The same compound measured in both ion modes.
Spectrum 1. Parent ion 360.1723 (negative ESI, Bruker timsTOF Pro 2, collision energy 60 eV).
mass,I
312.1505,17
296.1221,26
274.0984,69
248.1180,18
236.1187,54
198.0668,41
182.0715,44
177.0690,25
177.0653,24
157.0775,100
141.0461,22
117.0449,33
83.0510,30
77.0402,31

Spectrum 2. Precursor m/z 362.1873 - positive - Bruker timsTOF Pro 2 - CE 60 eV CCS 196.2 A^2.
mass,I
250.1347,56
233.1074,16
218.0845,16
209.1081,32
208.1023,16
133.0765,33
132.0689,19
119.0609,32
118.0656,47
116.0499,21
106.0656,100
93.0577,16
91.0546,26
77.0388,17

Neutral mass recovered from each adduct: 361.1796 from 360.1723 as [M-H]-, 361.1800 from 362.1873 as [M+H]+.
Formula	C22H23N3O2
Fragments	from the [M-H]- precursor, 274.0984 C17H12N3O-; 236.1187 C15H14N3-; 198.0668 C11H8N3O-; 182.0715 C11H8N3-; 157.0775 C10H9N2-
Smiles	Cc1cccc(-c2cc(NC(=O)C3CCOCC3)n(-c3ccccc3)n2)c1
